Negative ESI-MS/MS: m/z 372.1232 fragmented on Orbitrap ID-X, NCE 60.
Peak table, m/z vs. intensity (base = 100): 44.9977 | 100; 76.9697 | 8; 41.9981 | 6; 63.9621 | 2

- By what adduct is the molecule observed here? [M+HCOO]-
- What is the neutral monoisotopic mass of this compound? 327.1253
- Chemical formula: C14H21N3O4S
- Report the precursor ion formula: C15H22N3O6S-
- Note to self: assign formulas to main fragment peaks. 76.9697 CHO2S-; 41.9981 CNO-
